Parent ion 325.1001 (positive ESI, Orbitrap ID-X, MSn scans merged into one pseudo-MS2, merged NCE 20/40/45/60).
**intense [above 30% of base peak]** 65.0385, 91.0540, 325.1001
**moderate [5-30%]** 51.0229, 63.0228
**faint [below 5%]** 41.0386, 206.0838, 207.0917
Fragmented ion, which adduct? [M+H]+. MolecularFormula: C18H16N2O2S. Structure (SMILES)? O=C1OCCC1Sc1nc2ccccc2n1Cc1ccccc1.
